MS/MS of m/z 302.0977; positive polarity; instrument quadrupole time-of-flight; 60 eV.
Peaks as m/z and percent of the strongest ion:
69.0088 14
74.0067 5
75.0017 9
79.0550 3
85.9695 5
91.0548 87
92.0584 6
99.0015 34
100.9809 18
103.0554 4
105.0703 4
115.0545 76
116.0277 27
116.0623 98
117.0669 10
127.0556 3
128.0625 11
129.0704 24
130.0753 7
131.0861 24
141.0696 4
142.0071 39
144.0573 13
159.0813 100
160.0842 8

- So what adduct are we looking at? [M+H]+
- Which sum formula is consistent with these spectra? C15H15N3O2S
- Enter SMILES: Cc1cc(C)c2c(CC(=O)Nc3nnc(C)s3)coc2c1
